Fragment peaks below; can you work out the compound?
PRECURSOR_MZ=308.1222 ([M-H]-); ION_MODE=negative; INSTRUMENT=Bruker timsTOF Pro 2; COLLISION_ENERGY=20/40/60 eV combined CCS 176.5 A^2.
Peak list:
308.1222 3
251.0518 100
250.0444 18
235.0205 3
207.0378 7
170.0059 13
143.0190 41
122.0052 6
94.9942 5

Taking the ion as [M-H]-, the neutral mass is 308.1222 + 1.0073 = 309.1295 Da.
Accurate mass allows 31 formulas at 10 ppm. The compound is C15H17F2N3O2 (+1.9 ppm, 8 rings plus double bonds).
Annotated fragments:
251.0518 C11H7F2N3O2-, loss of C4H9
250.0444 C11H6F2N3O2-, loss of C4H10
207.0378 C10H5F2N2O-, loss of C5H11NO
170.0059 C7H2F2NO2-, loss of C8H14N2
143.0190 C6H3F2NO-, loss of C9H13N2O
122.0052 C6HFNO-, loss of C9H15FN2O
Fragments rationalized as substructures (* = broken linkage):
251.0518 *Oc1c(F)cc(NC(=O)c2cnn(C)c2)cc1F
250.0444 *Oc1c(F)cc(NC(=O)c2cnn(C)c2)cc1F
170.0059 *Oc1c(F)cc(NC(*)=O)cc1F
143.0190 *Nc1cc(F)c(O*)c(F)c1
Spectrum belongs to N-[4-(tert-butoxy)-3,5-difluorophenyl]-1-methyl-1H-pyrazole-4-carboxamide (C15H17F2N3O2); structure given as Cn1cc(C(=O)Nc2cc(F)c(OC(C)(C)C)c(F)c2)cn1.
